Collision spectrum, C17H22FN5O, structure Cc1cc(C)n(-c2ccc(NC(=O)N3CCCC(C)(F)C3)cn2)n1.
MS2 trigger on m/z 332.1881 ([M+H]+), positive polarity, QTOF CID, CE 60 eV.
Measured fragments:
picco 91.030 int. 21 / picco 119.025 int. 81 (C6H3N2O+) / picco 147.056 int. 14 (C8H7N2O+) / picco 157.040 int. 15 (C9H5N2O+) / picco 158.048 int. 16
picco 159.046 int. 21 / picco 171.056 int. 95 (C10H7N2O+) / picco 172.063 int. 100 / picco 173.062 int. 20 / picco 174.067 int. 68 (C9H8N3O+)
picco 183.043 int. 13 (C10H5N3O+) / picco 215.094 int. 91 (C11H11N4O+)
Ion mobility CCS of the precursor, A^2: 185.0
